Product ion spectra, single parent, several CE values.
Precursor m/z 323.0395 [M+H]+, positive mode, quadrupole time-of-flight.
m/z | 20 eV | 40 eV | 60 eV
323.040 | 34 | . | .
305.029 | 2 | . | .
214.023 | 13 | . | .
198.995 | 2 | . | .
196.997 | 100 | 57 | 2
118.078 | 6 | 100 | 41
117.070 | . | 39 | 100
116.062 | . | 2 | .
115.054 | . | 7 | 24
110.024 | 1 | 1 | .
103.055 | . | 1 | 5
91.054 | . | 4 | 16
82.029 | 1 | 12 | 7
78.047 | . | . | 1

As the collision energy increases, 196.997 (C9H10Br+) gives way to 117.070 (C9H9+) as the dominant ion.
{"fragments": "214.023 C9H13BrN+, 196.997 C9H10Br+, 118.078 C9H10+, 117.070 C9H9+, 115.054 C9H7+, 91.054 C7H7+, 82.029 C4H4NO+", "formula": "C14H15BrN2O2", "smiles": "c1(Br)cccc(CCNC(=O)Cc2ccon2)c1C"}
